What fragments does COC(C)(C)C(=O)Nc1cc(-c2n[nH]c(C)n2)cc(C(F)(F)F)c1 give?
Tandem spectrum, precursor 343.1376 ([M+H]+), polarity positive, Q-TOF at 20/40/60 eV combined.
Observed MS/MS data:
73.0652 0.094 C4H9O+
198.0527 0.039 C10H7F3N+
199.0602 0.032 C10H7N4O+
200.0665 0.029 C10H9F3N+
212.0685 0.024 C11H9F3N+
215.0761 0.025
226.0601 0.029
227.0737 0.038
228.0999 0.090
243.0870 0.073
244.0762 0.026
255.1017 0.043 C14H12FN4+
263.1110 0.020
267.0863 0.068 C12H10F3N4+
283.1171 1.000 C13H14F3N4+
295.0803 0.049 C13H10F3N4O+
296.0877 0.072
311.1120 0.325 C14H14F3N4O+
343.1383 0.966 C15H18F3N4O2+
